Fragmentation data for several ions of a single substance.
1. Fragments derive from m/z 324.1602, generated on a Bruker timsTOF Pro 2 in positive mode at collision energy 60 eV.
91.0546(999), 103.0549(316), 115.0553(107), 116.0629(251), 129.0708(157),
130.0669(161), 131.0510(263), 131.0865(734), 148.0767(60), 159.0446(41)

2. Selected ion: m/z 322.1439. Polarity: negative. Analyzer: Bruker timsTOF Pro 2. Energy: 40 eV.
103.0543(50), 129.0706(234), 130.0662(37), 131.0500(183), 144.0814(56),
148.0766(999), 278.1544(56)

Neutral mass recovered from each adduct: 323.1529 from 324.1602 as [M+H]+, 323.1512 from 322.1439 as [M-H]-.
Determine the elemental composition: C20H21NO3. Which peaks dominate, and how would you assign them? from the [M+H]+ precursor, 131.0865 C10H11+, 131.0510 C9H7O+, 116.0629 C9H8+, 103.0549 C8H7+, 91.0546 C7H7+. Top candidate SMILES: CC1Cc2ccccc2C1NC(=O)CCc1ccccc1C(=O)O. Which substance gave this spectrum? 2-{2-[(2-methyl-2,3-dihydro-1H-inden-1-yl)carbamoyl]ethyl}benzoic acid.
